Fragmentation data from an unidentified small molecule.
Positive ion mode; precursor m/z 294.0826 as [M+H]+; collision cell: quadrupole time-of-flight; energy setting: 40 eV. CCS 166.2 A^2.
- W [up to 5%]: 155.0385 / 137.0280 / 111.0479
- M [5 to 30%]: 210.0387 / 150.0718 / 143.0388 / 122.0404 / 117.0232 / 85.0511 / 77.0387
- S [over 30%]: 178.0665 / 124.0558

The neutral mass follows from [M+H]+ as 294.0826 - 1.0073 = 293.0753 Da.
Mass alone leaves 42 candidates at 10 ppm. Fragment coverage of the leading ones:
C9H13F2N5O2S -1.6 ppm, 100%
C12H12FN5OS +2.3 ppm, 100%
C10H14F2N3O3P +4.2 ppm, 100%
C9H10F3N5O3 +6.0 ppm, 100%
No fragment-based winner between C12H12FN5OS and C9H10F3N5O3; C12H12FN5OS is assigned (+2.3 ppm, RDBE 9).
Peak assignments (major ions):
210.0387 C10H9FNOS+, loss of C2H4N4
178.0665 C10H9FNO+, loss of C2H4N4S
143.0388 C4H7N4S+, loss of C8H6FNO
124.0558 C7H7FN+, loss of C5H6N4OS
85.0511 C2H5N4+, loss of C10H8FNOS
The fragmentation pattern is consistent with Nc1nnc(SC2CCN(c3ccccc3F)C2=O)[nH]1, formula C12H12FN5OS.
Closely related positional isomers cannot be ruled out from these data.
